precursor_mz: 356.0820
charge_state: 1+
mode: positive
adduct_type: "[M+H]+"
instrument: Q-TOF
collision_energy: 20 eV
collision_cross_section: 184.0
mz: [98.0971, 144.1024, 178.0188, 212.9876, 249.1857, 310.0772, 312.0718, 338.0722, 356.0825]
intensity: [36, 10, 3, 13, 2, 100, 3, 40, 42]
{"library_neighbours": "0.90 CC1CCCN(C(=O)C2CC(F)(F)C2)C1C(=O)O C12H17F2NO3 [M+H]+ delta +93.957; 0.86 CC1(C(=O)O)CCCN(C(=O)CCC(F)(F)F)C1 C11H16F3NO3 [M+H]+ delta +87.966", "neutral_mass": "355.0742", "formula": "C17H19Cl2NO3", "fragments": "338.0722 C17H18Cl2NO2+, 310.0772 C16H18Cl2NO+, 212.9876 C10H7Cl2O+, 144.1024 C7H14NO2+, 98.0971 C6H12N+", "rdbe": "8", "name": "1-[2-(3,5-dichlorophenyl)cyclopropanecarbonyl]-3-methylpiperidine-3-carboxylic acid", "smiles": "CC1(C(=O)O)CCCN(C(=O)C2CC2c2cc(Cl)cc(Cl)c2)C1"}
